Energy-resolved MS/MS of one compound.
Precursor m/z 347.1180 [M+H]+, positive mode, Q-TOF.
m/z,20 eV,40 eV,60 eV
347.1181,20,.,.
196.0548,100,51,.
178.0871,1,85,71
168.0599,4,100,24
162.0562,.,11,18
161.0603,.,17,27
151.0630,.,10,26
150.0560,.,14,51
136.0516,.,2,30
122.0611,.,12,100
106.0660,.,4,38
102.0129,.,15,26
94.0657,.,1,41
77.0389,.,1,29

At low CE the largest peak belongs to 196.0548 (C8H10N3OS+); by high CE, 122.0611 (C7H8NO+) is largest.
Major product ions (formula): 196.0548 C8H10N3OS+, 178.0871 C10H12NO2+, 168.0599 C7H10N3S+, 162.0562 C9H8NO2+, 161.0603 C10H9O2+, 150.0560 C8H8NO2+, 122.0611 C7H8NO+, 106.0660 C7H8N+. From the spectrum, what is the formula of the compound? C16H18N4O3S. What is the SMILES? CC(Sc1nncn1C1CC1)C(=O)Nc1ccc2c(c1)OCCO2. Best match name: 2-[(4-cyclopropyl-4H-1,2,4-triazol-3-yl)sulfanyl]-N-(2,3-dihydro-1,4-benzodioxin-6-yl)propanamide.
